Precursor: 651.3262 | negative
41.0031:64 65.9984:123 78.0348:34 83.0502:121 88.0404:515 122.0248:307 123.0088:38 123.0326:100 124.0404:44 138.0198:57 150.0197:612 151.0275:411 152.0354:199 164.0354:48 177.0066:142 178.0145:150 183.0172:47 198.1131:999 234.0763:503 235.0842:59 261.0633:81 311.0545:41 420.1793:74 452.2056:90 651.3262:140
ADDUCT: [M-H]-
NEUTRAL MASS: 652.3360
FORMULA: C36H48N2O9
FRAGMENTS: 198.1131 C10H16NO3-; 122.0248 C6H4NO2-; 88.0404 C3H6NO2-; 83.0502 C5H7O-; 65.9984 C3NO-
RDBE: 14
SMILES: COC1C=CC=CC=CCC(OC(=O)C(C)NC(=O)C2CCCCC2)C(C)C(O)C(C)=CCCC2=C(O)C(=O)C=C(NC(=O)C1)C2=O
NAME: Hydroxymycotrienin A
INSTRUMENT: Orbitrap ID-X, MSn scans merged into one pseudo-MS2
COLLISION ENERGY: NCE 20/40/45/60 merged
